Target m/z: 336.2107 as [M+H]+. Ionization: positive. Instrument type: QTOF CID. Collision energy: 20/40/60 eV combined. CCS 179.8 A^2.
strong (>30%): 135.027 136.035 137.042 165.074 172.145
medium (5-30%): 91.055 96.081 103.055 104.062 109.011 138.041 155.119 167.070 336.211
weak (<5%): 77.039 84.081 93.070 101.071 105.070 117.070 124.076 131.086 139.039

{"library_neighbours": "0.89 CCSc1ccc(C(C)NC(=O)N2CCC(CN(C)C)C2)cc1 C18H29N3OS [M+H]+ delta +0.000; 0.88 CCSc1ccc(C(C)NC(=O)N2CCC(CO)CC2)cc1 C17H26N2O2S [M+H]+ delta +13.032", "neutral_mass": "335.2031", "formula": "C18H29N3OS", "precursor_ion": "C18H30N3OS+", "smiles": "CCSc1ccccc1C(C)NC1CCN(CC(=O)NC)CC1"}
